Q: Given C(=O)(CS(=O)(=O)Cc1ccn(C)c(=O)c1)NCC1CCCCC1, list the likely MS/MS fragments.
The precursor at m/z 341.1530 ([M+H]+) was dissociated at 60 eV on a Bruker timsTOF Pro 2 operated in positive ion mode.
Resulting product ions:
s > 30 %: 123.0684
m 5–30 %: 80.0495,94.0654,108.0446,108.0809,136.0762,138.0557
w ≤ 5 %: 93.0573,122.0603
